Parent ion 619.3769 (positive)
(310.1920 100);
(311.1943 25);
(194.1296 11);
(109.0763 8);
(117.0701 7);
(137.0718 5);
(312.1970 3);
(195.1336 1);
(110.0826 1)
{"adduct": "[2M+H]+", "neutral_mass": "309.1841", "formula": "C19H23N3O", "smiles": "n1[nH]c(C)c(CC(=O)N(C2CC2)C2CCc3ccccc32)c1C", "instrument": "Bruker timsTOF Pro 2", "collision_energy": "stepped 20/40/60 eV", "ccs": "251.3"}
